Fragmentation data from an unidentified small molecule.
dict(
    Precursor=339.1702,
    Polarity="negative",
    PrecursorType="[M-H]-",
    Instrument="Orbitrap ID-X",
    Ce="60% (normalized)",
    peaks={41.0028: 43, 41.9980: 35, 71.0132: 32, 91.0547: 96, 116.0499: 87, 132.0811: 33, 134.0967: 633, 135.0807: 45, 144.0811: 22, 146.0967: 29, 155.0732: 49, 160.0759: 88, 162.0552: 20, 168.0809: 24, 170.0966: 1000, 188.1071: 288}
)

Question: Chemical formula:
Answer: C20H24N2O3
Question: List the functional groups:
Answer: carboxylic acid; amide; secondary amine; benzene ring
Question: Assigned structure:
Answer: CCc1cccc(C)c1NC(=O)CC(NCc1ccccc1)C(=O)O
